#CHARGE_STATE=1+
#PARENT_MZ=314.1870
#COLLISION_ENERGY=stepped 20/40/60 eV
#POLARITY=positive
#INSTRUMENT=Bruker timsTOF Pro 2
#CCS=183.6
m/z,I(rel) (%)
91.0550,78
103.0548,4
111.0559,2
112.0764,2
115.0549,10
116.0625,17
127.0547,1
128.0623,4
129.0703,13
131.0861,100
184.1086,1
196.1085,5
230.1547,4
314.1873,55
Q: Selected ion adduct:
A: [M+H]+
Q: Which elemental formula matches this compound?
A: C18H23N3O2
Q: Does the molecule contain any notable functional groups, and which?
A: tertiary amine, benzene ring, morpholine
Q: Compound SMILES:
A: Cc1nnc(C2CN(CCC=Cc3ccccc3)CC(C)O2)o1
Q: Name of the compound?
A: (2R,6R)-2-methyl-6-(5-methyl-1,3,4-oxadiazol-2-yl)-4-(4-phenylbut-3-en-1-yl)morpholine
